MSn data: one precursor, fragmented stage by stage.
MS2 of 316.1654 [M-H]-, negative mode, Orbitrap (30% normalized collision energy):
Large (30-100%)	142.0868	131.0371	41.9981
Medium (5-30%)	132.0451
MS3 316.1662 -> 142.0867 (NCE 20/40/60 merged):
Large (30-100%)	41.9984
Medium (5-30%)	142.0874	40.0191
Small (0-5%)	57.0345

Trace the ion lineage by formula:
C17H22N3O3- -(C10H10N2O)-> C7H12NO2-
FORMULA: C17H23N3O3
SMILES: Cc1noc(-c2ccccc2)c1NC(=O)NC(C)(C)C(C)(C)O
